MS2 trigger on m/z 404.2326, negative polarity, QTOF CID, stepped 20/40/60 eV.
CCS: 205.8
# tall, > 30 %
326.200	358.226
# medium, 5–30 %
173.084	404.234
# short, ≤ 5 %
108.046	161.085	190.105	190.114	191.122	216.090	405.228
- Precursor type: [M+HCOO]-
- What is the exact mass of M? 359.2321
- What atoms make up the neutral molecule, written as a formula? C19H29N5O2
- Elemental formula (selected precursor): C20H30N5O4-
- Which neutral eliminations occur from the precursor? CH2O2 (formic acid from the adduct) to 358.226
- List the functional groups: amide; methoxy; pyrrolidine; pyrimidine
- SMILES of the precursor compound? COC1CC(CNC(=O)C=C2CCC(C)CC2)N(c2cc(N)ncn2)C1
